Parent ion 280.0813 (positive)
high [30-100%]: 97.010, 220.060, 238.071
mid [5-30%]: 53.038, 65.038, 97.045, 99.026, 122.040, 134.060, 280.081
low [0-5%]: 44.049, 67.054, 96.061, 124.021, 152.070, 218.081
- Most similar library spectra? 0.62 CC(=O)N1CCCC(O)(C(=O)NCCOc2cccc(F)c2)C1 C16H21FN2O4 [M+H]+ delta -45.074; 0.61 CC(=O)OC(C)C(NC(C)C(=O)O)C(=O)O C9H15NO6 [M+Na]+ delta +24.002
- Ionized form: [M+H-H2O]+
- Neutral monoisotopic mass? 297.0842
- Formula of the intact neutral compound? C12H16BNO5S
- Precursor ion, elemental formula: C12H15BNO4S+
- MS2 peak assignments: 238.071 C10H13BNO3S+; 220.060 C10H11BNO2S+; 122.040 C5H5BNO2+; 99.026 C5H7S+; 97.045 C4H6BO2+; 97.010 C5H5S+; 65.038 C5H5+; 53.038 C4H5+
- Predicted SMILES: O=C(O)CC1CCC(NC(=O)Cc2cccs2)B(O)O1
- Compound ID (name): Vaborbactam
- Instrument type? Orbitrap ID-X
- Which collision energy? merged NCE 20/30/60
